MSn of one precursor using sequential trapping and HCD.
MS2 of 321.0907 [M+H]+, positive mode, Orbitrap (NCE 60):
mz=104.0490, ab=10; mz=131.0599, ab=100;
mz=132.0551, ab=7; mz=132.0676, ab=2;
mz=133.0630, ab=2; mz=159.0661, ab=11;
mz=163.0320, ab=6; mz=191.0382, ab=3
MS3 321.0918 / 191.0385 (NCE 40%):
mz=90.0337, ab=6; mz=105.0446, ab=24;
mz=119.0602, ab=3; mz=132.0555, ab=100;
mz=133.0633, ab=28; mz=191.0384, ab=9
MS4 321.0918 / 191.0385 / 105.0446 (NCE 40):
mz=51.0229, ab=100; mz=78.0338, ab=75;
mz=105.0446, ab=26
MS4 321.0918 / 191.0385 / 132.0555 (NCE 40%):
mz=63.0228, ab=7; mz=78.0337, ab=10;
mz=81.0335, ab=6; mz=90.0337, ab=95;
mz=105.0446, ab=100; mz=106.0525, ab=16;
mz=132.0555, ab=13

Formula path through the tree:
C16H13N6S+, minus C8H6N2 gives C8H7N4S+, minus CHNS gives C7H6N3+
Question: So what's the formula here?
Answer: C16H12N6S
Question: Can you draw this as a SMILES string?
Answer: c1ccc2[nH]c(CSc3n[nH]c4nc5ccccc5n34)nc2c1
Question: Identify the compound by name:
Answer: 3-[(1H-benzimidazol-2-ylmethyl)sulfanyl]-9H-[1,2,4]triazolo[4,3-a]benzimidazole
